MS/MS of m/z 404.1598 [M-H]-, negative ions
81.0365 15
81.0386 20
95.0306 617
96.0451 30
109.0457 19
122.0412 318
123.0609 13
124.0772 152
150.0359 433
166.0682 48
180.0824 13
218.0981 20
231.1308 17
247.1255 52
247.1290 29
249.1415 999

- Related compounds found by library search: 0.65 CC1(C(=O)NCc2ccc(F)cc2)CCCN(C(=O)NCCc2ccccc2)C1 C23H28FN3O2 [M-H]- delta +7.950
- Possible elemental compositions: C21H22F3N3O2 (+1.6 ppm), C13H27ClF3N7S (-4.6 ppm), C18H26F3N3O2S (-6.7 ppm), C17H18F3N9 (+8.3 ppm), C20H30ClF2NOS (-8.4 ppm); 117 CHNOPSFCl formulas within 10 ppm
- Identify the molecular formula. C21H22F3N3O2
- Structural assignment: O=C(CC1CCCN(C(=O)Nc2ccc(F)c(F)c2)C1)NCc1ccc(F)cc1
- Which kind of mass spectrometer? Bruker timsTOF Pro 2
- Collision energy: 60 eV
- CCS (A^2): 193.2
